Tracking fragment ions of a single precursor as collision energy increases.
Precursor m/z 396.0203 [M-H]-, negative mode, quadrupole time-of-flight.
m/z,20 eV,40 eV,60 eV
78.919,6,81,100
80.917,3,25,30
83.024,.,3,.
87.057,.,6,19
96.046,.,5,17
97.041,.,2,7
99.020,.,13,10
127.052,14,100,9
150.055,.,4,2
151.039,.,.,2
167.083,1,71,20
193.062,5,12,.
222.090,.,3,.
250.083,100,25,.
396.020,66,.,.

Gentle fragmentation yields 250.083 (C11H12N3O4-) as the main ion, while stronger fragmentation makes 78.919 (Br-) the main ion.
FRAGMENTS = 250.083 C11H12N3O4-; 193.062 C9H9N2O3-; 167.083 C8H11N2O2-; 127.052 C5H7N2O2-; 99.020 C3H3N2O2-; 96.046 C5H6NO-; 87.057 C3H7N2O-; 78.919 Br-
FORMULA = C15H16BrN3O5
SMILES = CC(NC(=O)CNC(=O)c1ccc(Br)o1)C(=O)NCc1ccco1
